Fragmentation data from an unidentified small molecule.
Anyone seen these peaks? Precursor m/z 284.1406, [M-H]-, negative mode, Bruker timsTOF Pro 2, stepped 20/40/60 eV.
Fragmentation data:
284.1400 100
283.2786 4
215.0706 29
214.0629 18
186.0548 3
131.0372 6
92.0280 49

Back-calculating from [M-H]-, 284.1406 + 1.0073 yields a neutral mass of 285.1479 Da.
Of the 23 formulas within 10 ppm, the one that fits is C16H19N3O2 (+0.5 ppm, RDBE 9).
Explained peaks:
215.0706 C11H9N3O2-, loss of C5H9
214.0629 C11H8N3O2-, loss of C5H10
131.0372 C8H5NO-, loss of C8H13N2O
Observed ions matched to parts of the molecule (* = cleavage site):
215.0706 *Oc1ccc(C(=O)Nc2cnn(C)c2)cc1
214.0629 *Oc1ccc(C(=O)Nc2cnn(C)c2)cc1
Spectrum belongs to 4-(cyclopentyloxy)-N-(1-methyl-1H-pyrazol-4-yl)benzamide (C16H19N3O2); structure given as C(=O)(Nc1cnn(C)c1)c1ccc(OC2CCCC2)cc1.
